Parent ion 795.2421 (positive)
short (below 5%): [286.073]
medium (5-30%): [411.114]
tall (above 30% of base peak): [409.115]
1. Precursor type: [2M+Na]+
2. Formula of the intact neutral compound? C18H19ClN6O2
3. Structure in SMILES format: Cn1ccc(NC(=O)N2CCCC(c3nc(-c4ccc(Cl)cc4)no3)C2)n1
4. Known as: 3-[3-(4-chlorophenyl)-1,2,4-oxadiazol-5-yl]-N-(1-methyl-1H-pyrazol-3-yl)piperidine-1-carboxamide
5. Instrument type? Bruker timsTOF Pro 2
6. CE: 40 eV
7. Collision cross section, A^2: 261.5
